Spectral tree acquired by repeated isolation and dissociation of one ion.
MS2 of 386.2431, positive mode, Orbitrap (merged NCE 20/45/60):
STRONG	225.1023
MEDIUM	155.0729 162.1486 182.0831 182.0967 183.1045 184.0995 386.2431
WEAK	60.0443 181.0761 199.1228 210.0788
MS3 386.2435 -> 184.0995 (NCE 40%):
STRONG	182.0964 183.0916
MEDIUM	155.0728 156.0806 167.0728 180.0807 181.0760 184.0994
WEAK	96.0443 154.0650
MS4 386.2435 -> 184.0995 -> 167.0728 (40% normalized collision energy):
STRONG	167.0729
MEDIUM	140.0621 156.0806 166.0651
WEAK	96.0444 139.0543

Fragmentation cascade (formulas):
C22H32N3O3+ -(C10H20NO3)-> C12H12N2+ -(H3N)-> C12H9N+
adduct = [M+H]+
formula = C22H31N3O3
smiles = CC(NC(=O)NC(CO)CC(O)C(C)(C)C)c1ccc(-c2ccncc2)cc1
